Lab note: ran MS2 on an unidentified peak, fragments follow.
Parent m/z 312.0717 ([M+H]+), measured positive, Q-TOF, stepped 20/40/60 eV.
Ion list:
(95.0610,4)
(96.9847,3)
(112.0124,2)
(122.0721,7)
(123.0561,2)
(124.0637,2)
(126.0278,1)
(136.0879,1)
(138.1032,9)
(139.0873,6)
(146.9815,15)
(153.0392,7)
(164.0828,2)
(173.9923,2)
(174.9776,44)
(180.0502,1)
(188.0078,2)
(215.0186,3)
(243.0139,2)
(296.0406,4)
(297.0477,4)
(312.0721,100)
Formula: C14H12ClF2N3O
Smiles: CC(C)c1ncc(NC(=O)c2cc(F)c(F)cc2Cl)cn1
